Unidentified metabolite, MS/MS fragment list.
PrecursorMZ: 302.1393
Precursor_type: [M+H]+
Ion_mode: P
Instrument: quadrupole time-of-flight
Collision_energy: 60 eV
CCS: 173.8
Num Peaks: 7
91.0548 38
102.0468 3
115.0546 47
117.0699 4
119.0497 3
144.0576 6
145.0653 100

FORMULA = C17H19NO4
NAME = rac-(3aR,6aR)-5-[(5-methyl-1-benzofuran-2-yl)methyl]-hexahydro-1H-furo[3,4-c]pyrrole-3a-carboxylic acid
SMILES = Cc1ccc2oc(CN3CC4COCC4(C(=O)O)C3)cc2c1
